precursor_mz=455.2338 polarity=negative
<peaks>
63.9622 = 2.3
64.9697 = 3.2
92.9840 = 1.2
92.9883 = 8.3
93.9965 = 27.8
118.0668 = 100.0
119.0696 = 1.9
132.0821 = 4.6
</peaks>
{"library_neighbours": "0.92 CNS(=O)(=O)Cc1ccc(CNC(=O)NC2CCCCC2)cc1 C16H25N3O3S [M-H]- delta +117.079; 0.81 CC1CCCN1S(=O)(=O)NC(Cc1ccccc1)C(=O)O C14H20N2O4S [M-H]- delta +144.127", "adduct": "[M+HCOO]-", "formula": "C20H34N4O3S", "precursor_ion": "C21H35N4O5S-", "smiles": "CNS(=O)(=O)Cc1ccc(CNC(=O)NCC2(N(C)C)CCCCCC2)cc1", "instrument": "Bruker timsTOF Pro 2", "collision_energy": "60 eV", "ccs": "206.9"}
